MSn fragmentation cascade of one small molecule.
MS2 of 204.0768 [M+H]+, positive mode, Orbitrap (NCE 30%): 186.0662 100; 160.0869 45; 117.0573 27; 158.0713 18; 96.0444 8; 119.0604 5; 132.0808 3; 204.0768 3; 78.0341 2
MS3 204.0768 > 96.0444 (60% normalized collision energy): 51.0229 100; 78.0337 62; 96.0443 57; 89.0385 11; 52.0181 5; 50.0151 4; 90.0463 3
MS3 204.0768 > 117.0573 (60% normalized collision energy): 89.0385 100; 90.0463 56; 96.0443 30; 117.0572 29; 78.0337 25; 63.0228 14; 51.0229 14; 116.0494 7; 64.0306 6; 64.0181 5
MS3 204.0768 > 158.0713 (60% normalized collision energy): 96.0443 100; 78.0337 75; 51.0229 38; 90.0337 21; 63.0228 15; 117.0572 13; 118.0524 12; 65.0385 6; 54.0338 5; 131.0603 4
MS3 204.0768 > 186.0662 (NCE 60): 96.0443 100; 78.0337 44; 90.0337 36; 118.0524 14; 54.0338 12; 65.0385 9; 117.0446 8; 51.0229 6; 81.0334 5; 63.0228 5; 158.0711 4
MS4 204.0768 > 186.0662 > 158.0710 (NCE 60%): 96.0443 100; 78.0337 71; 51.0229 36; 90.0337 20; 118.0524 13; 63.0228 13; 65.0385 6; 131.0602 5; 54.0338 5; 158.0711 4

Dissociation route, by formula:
C10H10N3O2+ -(CH2O2)-> C9H8N3+
C10H10N3O2+ -(H2O)-> C10H8N3O+ -(CO)-> C9H8N3+
1. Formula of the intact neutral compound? C10H9N3O2
2. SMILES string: c1(C)cc(C(=O)O)nn1-c1ccccn1
